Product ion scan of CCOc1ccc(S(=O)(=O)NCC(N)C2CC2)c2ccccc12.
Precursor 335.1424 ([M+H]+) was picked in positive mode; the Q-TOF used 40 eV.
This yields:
115.0547;0.11 131.0496;0.07 143.0495;0.63 159.0444;1.00 171.0809;0.80 187.0758;0.20
CCS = 185.8
